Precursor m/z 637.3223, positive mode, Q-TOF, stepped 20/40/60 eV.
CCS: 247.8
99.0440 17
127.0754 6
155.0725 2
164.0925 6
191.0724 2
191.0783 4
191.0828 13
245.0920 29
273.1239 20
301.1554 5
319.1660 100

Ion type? [2M+H]+. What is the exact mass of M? 318.1580. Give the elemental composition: C17H22N2O4. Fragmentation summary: 319.1660 C17H23N2O4+; 273.1239 C15H17N2O3+; 245.0920 C13H13N2O3+; 191.0828 C10H11N2O2+; 99.0440 C5H7O2+. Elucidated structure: CCOC(=O)C1(C(=O)Nc2ccc3c(c2)N(C)CCO3)CCC1.
